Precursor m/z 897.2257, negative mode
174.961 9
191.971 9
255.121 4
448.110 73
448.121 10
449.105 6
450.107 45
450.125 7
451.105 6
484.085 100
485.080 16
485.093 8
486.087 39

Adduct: [2M-H]-
Formula: C21H24ClN3O4S
Instrument: Bruker timsTOF Pro 2
Collision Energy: 20/40/60 eV combined
Ccs: 282.8
